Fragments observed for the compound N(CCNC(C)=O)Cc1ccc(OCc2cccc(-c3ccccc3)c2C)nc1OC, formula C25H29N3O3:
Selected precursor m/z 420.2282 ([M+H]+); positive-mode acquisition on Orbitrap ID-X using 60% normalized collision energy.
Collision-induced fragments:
| Ion m/z | Height | annotation |
| ----- | ----- | ----- |
| 141.0701 | 26 |  |
| 153.0701 | 67 | C12H9+ |
| 165.0702 | 178 | C13H9+ |
| 166.0779 | 1000 | C13H10+ |
| 179.0859 | 74 | C14H11+ |
| 181.1014 | 795 | C14H13+ |
